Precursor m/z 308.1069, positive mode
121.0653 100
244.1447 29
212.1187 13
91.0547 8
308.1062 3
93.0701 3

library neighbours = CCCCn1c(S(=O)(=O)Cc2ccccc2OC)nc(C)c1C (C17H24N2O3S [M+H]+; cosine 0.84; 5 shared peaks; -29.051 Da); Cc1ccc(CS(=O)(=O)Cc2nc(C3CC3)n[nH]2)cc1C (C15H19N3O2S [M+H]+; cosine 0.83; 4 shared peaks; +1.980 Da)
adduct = [M+H]+
candidate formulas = C14H17N3O3S (+1.8 ppm), C11H16ClF2N5O (-5.0 ppm), C16H15F2NO3 (-7.7 ppm); 46 CHNOPSFCl formulas within 10 ppm
formula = C14H17N3O3S
groups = sulfone; methoxy; benzene ring
smiles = c1(CS(=O)(=O)Cc2nc(C3CC3)n[nH]2)ccccc1OC
instrument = Bruker timsTOF Pro 2
collision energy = 20 eV
ccs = 167.0
